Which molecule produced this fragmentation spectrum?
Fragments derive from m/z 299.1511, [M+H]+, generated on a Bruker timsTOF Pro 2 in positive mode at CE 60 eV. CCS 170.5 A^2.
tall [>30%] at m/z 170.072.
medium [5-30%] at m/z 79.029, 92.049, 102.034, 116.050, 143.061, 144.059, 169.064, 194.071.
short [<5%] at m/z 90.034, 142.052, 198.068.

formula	C16H18N4O2
name	N-[(3-methyloxetan-3-yl)methyl]-3-[(pyrimidin-2-yl)amino]benzamide
smiles	CC1(CNC(=O)c2cccc(Nc3ncccn3)c2)COC1
